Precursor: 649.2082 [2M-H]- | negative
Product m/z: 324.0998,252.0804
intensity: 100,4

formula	C16H20ClNO4
precursor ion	C32H39Cl2N2O8-
fragments	324.0998 C16H19ClNO4-, 252.0804 C13H15ClNO2-
groups	carboxylic acid, amide, benzene ring, aryl chloride
name	3-[1-(3-chloro-4-methylphenyl)-N-(oxan-4-yl)formamido]propanoic acid
smiles	Cc1ccc(C(=O)N(CCC(=O)O)C2CCOCC2)cc1Cl
instrument	Bruker timsTOF Pro 2
collision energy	20 eV
ccs	252.3
